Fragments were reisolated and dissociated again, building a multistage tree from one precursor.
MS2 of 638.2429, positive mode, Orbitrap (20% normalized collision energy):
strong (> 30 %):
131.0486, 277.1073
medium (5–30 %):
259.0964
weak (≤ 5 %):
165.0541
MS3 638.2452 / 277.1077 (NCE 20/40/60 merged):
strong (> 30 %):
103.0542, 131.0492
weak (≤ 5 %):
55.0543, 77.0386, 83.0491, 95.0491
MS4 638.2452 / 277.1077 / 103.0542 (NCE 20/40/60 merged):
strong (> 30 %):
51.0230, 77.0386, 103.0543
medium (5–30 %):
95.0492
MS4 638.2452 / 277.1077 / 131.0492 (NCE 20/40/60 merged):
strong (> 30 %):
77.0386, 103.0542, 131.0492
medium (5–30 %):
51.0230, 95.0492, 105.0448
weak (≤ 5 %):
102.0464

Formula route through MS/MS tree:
C30H40NO14+, minus C15H23NO9 gives C15H17O5+, minus C7H10O5 gives C8H7+
C30H40NO14+, minus C15H23NO9 gives C15H17O5+, minus C6H10O4 gives C9H7O+
Which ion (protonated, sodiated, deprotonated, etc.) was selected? [M+NH4]+. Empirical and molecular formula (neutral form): C30H36O14. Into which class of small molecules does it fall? Lipids and lipid-like molecules > Prenol lipids > Terpene glycosides. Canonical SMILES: CC1=CC(=O)C2(OC3OC(C)C(O)C(O)C3OC(=O)C=Cc3ccccc3)C=COC(OC3OC(CO)C(O)C(O)C3O)C12.
